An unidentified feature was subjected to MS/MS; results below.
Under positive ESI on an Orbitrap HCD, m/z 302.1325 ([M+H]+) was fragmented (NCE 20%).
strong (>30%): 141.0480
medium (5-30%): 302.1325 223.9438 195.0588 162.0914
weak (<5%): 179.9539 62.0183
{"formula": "C16H19N3OS", "smiles": "Cc1cccc(NC(=O)CCSc2nc(C)cc(C)n2)c1"}
